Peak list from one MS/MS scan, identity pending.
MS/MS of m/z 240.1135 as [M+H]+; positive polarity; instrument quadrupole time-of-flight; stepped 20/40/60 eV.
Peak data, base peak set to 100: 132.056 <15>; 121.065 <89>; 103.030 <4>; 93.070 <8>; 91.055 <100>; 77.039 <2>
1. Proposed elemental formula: C14H13N3O
2. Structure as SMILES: COc1ccccc1CNc1ccc(C#N)cn1
